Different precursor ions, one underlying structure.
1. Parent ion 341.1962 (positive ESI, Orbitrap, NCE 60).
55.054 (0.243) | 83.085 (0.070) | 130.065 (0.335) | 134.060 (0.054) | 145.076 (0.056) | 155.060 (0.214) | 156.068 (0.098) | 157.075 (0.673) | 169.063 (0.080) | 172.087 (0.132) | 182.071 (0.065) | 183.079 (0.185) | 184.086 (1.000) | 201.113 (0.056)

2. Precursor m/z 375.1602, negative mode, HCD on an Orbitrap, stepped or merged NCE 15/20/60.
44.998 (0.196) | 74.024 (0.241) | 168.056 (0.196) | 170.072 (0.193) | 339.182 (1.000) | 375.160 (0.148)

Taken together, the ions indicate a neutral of 340.1889 from 341.1962 as [M+H]+, 340.1908 from 375.1602 as [M+Cl]-.
1. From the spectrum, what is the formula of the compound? C19H24N4O2
2. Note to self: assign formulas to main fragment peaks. from the [M+H]+ precursor, 184.086 C11H10N3+; 183.079 C11H9N3+; 157.075 C10H9N2+; 155.060 C10H7N2+; 55.054 C4H7+
3. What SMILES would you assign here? c1nc2c([nH]1)CCN(C(=O)COC1CCCCC1)C2c1cccnc1
